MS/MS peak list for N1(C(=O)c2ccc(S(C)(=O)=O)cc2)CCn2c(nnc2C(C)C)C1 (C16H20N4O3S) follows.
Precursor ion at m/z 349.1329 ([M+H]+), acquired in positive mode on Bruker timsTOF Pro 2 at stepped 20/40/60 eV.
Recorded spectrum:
-----
92.026:2
93.034:8
104.026:7
121.029:45
124.087:3 (C6H10N3+)
183.011:55 (C8H7O3S+)
270.147:7 (C15H18N4O+)
349.133:100 (C16H21N4O3S+)
-----
